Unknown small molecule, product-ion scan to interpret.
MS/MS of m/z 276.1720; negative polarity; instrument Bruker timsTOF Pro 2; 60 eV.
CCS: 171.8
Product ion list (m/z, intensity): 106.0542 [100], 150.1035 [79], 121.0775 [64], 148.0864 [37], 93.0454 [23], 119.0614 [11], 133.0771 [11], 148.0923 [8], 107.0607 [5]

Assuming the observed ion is [M-H]-, M is 276.1720 + 1.0073 = 277.1793 Da.
10 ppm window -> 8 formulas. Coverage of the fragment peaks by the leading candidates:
C15H23N3O2 +0.9 ppm, 87%
C8H23N9S -1.6 ppm, 82%
C8H20FN9O +6.5 ppm, 80%
C13H22F3N3 +9.7 ppm, 80%
Preferred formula C15H23N3O2 -- +0.9 ppm, RDBE 6, strongest fragment support.
Major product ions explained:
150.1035 C8H12N3-, loss of C7H10O2
121.0775 C7H9N2-, loss of C8H13NO2
119.0614 C7H7N2-, loss of C8H15NO2
106.0542 C6H6N2-, loss of C9H16NO2
93.0454 C5H5N2-, loss of C10H17NO2
Here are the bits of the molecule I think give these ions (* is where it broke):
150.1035 *N1CCC(c2ncc[nH]2)CC1
The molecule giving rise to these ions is CC1OCCCC1C(=O)N1CCC(c2ncc[nH]2)CC1 (C15H23N3O2).
